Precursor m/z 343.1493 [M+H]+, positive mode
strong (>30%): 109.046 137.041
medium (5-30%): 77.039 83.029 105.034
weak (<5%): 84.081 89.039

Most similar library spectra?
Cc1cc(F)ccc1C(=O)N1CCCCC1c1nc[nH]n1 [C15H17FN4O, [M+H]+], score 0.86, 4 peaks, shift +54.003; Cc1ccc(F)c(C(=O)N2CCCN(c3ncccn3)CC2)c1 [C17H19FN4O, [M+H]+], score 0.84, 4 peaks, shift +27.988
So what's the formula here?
C16H23FN2O3S
Characteristic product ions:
109.046 = fluorobenzyl; 77.039 = phenyl
Canonical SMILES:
CCN(C1CCN(C(=O)c2cc(C)ccc2F)CC1)S(C)(=O)=O
MS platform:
Bruker timsTOF Pro 2
Which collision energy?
60 eV
Collision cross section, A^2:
176.9
